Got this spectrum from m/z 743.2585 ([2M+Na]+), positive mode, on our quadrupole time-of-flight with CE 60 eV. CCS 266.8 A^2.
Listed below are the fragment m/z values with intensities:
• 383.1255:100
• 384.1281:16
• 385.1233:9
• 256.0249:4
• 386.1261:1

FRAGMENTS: 256.0249 C11H8ClN3NaO+
FORMULA: C18H21ClN4O2
GROUPS: urea, benzene ring, pyrazole, aryl chloride
SMILES: Cc1cc(NC(=O)NC23CC2COC3(C)C)nn1-c1cccc(Cl)c1
